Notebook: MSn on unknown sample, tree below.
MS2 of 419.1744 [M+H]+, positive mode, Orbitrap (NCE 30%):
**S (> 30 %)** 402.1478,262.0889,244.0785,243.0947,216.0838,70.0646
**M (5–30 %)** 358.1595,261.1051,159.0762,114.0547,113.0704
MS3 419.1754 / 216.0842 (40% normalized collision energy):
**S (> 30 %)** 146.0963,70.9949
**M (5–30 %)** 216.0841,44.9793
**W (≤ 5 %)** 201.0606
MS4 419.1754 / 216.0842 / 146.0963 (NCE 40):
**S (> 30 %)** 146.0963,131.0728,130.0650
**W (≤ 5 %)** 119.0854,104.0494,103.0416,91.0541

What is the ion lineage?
C20H27N4O4S+, minus C7H13N3O4 gives C13H14NS+
Q: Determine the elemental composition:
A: C20H26N4O4S
Q: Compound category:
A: Amino acids, peptides, and analogues
Q: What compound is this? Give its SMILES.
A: CC(C)c1ccc(-c2nc(CC(=O)NC(CCCNC(N)=O)C(=O)O)cs2)cc1
